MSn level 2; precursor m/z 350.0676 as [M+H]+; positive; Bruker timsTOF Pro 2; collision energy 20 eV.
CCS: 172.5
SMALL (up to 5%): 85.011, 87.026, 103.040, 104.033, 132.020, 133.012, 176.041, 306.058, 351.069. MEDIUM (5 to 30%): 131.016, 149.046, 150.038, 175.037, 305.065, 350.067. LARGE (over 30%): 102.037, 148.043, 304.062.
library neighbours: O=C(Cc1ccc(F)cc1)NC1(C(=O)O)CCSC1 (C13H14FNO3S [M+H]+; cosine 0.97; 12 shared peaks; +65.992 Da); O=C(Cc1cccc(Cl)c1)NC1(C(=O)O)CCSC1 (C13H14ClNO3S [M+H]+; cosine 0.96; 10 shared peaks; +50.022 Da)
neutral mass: 349.0596
formula: C14H14F3NO4S
precursor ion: C14H15F3NO4S+
name: 3-{2-[4-(trifluoromethoxy)phenyl]acetamido}thiolane-3-carboxylic acid
smiles: O=C(Cc1ccc(OC(F)(F)F)cc1)NC1(C(=O)O)CCSC1
